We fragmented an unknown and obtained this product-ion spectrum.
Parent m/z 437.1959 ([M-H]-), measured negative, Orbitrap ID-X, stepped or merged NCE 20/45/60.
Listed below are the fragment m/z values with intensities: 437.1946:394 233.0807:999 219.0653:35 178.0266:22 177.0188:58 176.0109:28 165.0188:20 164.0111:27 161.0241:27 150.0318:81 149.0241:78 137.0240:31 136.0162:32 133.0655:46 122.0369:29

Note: [M-H]- assumed; M = 437.1959 + 1.0073 = 438.2032 Da.
Mass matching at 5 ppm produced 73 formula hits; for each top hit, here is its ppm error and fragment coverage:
C20H31N4O5P -0.1 ppm, 100%
C21H31ClN4O4 -0.5 ppm, 100%
C26H30O6 -2.4 ppm, 100%
Candidate C26H30O6 preferred (-2.4 ppm, RDBE 12); candidates such as C20H31N4O5P achieve the same coverage only with more heteroatom kinds.
Peak-by-peak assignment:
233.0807 C13H13O4-, loss of C13H16O2
219.0653 C12H11O4-, loss of C14H18O2
177.0188 C9H5O4-, loss of C17H24O2
150.0318 C8H6O3-, loss of C18H23O3
149.0241 C8H5O3-, loss of C18H24O3
136.0162 C7H4O3-, loss of C19H25O3
133.0655 C9H9O-, loss of C17H20O5
NPClassifier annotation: Shikimates and Phenylpropanoids; Isoflavonoids; Isoflavanones
Verdict: Tomentosanol A, formula C26H30O6, SMILES C=CC(C)(C)c1cc(C2COc3cc(O)c(CC=C(C)C)c(O)c3C2=O)c(OC)cc1O.
